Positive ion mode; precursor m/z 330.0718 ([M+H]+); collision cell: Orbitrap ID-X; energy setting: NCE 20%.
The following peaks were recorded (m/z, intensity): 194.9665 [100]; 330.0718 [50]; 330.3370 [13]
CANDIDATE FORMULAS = C7H12F5N3O6 (-0.3 ppm), C18H16ClNOS (+1.2 ppm), C8H16F5N3OS2 (-3.0 ppm), C16H12FN3O2S (+3.3 ppm), C7H16Cl2F3N5O2 (+3.7 ppm); 40 CHNOPSFCl formulas within 5 ppm
FORMULA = C18H16ClNOS
SMILES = O=C(NCCCc1ccccc1)c1sc2ccccc2c1Cl
